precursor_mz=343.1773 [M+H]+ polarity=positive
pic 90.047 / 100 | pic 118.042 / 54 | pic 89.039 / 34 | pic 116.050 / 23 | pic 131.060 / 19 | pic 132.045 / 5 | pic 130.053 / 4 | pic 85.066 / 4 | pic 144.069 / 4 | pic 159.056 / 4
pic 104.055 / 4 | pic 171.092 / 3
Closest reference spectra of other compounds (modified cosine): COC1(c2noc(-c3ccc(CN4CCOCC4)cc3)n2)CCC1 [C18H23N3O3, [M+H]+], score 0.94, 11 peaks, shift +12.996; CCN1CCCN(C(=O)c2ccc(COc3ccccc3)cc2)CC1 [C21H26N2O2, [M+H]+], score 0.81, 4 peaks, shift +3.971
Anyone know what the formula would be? C18H22N4O3
Which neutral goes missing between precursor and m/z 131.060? C10H16N2O3
So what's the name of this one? 4-({4-[3-(1-methoxycyclobutyl)-1,2,4-oxadiazol-5-yl]phenyl}methyl)piperazin-2-one
Write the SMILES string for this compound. O(C)C1(c2noc(-c3ccc(CN4CCNC(=O)C4)cc3)n2)CCC1
MS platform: Bruker timsTOF Pro 2
CE: 60 eV
Collision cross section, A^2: 200.1
